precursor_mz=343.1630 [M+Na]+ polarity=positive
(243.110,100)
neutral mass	320.1736
candidate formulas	C17H24N2O4 (+0.5 ppm), C14H25FN2O5 (-3.0 ppm), C12H25ClN6O2 (+3.2 ppm), C18H20N6 (-3.6 ppm), C11H25N6O3P (+3.8 ppm); 13 CHNOPSFCl formulas within 5 ppm
formula	C17H24N2O4
fragments	243.110 C12H16N2NaO2+
smiles	COc1ccc(NC(=O)C2CCCN2C(=O)OC(C)(C)C)cc1
name	tert-butyl 2-[(4-methoxyphenyl)carbamoyl]pyrrolidine-1-carboxylate
instrument	Orbitrap ID-X
collision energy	30% (normalized)
